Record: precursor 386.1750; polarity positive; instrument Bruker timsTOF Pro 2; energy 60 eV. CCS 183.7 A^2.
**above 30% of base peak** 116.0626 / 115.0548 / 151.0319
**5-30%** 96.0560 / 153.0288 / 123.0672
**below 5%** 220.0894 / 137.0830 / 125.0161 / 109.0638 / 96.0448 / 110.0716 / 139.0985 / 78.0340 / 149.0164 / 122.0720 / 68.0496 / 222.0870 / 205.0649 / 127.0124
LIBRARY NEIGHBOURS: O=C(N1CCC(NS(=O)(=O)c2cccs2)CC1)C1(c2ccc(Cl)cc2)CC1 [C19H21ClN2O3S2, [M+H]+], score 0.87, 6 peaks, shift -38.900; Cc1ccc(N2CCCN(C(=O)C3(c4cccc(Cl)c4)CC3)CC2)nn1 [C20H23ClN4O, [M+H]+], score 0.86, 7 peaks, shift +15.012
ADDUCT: [M+H]+
CANDIDATE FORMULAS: C17H24F5NO3 (+0.2 ppm), C20H24ClN5O (+2.0 ppm), C17H34Cl2NO2P (-7.0 ppm), C13H20F5N7O (+7.2 ppm); 82 CHNOPSFCl formulas within 10 ppm
FORMULA: C20H24ClN5O
SMILES: CN(Cc1nccc(N)n1)C1CCN(C(=O)C2(c3cccc(Cl)c3)CC2)C1
